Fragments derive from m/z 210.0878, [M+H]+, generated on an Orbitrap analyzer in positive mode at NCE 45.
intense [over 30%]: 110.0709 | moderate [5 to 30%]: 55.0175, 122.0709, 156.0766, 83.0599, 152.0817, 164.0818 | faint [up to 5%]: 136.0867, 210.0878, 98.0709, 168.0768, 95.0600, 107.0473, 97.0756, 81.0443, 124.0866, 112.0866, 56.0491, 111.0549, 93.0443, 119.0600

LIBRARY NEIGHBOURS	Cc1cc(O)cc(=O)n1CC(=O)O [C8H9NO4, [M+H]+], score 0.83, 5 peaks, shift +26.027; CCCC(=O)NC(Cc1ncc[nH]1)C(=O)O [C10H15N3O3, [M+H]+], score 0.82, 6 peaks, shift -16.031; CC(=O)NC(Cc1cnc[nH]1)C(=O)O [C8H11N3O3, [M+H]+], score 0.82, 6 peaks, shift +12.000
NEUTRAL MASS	209.0800
CANDIDATE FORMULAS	C9H11N3O3 (+2.3 ppm), C6H12FN3O4 (-3.2 ppm), C7H13F2N3S (+3.3 ppm)
FORMULA	C9H11N3O3
FRAGMENTS	122.0709 C6H8N3+; 110.0709 C5H8N3+; 55.0175 C3H3O+
SMILES	n12nc(C)cc1N(CC(=O)O)C(=O)CC2
